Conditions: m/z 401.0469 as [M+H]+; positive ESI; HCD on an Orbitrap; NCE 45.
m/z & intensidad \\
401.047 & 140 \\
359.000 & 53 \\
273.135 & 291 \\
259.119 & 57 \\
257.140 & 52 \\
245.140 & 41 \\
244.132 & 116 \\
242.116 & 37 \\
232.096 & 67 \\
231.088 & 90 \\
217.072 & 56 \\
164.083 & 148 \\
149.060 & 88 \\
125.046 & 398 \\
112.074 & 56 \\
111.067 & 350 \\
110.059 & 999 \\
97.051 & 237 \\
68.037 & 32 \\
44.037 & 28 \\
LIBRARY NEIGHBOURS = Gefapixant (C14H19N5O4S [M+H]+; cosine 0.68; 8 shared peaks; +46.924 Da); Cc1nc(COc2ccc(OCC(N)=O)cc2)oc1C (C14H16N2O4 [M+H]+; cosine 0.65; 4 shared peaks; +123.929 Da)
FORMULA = C14H17IN4O2
FRAGMENTS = 273.135 C14H17N4O2+, 125.046 C4H5N4O+, 111.067 C4H7N4+, 110.059 C4H6N4+, 97.051 C3H5N4+
NEUTRAL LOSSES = HI (hydrogen iodide) to 273.135
CLASS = Ethers
SMILES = COc1cc(C(C)C)c(Oc2cnc(N)nc2N)cc1I
